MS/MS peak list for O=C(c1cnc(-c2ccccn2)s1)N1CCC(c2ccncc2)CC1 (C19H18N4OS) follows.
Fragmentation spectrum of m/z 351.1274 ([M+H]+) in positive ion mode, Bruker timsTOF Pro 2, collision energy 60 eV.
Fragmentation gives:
major (30-100%)	120.081 161.017
moderate (5-30%)	78.034 105.045 117.058 118.065 130.065 132.080 134.006 144.081 163.014 189.012
minor (0-5%)	80.050
CCS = 184.8
